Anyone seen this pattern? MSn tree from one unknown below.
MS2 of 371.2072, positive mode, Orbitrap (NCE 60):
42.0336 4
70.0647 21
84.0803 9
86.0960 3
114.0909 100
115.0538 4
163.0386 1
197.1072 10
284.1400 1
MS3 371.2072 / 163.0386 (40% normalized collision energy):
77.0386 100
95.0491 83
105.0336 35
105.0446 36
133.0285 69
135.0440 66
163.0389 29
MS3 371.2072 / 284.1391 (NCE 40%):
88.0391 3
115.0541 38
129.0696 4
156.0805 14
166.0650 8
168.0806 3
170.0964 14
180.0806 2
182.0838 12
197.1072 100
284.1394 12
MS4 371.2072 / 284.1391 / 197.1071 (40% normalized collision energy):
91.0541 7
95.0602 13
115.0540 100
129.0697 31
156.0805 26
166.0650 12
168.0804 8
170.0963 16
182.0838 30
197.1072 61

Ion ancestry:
C20H27N4O3+, minus C4H9NO gives C16H18N3O2+, minus C3H5NO2 gives C13H13N2+
Adduct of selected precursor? [M+H]+. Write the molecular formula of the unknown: C20H26N4O3. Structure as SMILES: Cn1cc(C2CN(C(=O)OCCN3CCOCC3)Cc3ccccc32)cn1.
